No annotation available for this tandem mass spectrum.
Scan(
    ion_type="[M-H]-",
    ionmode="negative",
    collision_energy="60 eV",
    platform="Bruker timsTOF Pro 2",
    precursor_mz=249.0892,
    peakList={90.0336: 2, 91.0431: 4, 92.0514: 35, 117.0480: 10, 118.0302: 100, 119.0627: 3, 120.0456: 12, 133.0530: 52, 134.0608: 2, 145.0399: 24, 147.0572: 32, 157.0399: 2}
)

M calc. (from [M-H]-): 249.0892 + 1.0073 = 250.0965 Da
Accurate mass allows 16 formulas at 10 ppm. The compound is C12H14N2O4 (+4.5 ppm, 7 rings plus double bonds).
Explained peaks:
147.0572 C8H7N2O-, loss of C4H6O3
133.0530 C8H7NO-, loss of C4H6NO3
120.0456 C7H6NO-, loss of C5H7NO3
118.0302 C7H4NO-, loss of C5H9NO3
117.0480 C7H5N2-, loss of C5H8O4
92.0514 C6H6N-, loss of C6H7NO4
91.0431 C6H5N-, loss of C6H8NO4
What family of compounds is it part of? Carboxylic acids and derivatives
Spectrum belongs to methyl 2-[(4-acetamidophenyl)formamido]acetate (C12H14N2O4); structure given as COC(=O)CNC(=O)c1ccc(NC(C)=O)cc1.
